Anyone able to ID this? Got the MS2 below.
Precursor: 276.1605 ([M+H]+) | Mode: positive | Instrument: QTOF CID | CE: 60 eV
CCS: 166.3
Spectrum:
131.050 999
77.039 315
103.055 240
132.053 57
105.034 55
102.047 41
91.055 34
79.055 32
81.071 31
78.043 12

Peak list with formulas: 131.050 C9H7O+, 103.055 C8H7+, 77.039 C6H5+. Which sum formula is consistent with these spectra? C16H21NO3. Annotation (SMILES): OCCC1(NCc2cc3ccccc3o2)CCOCC1.
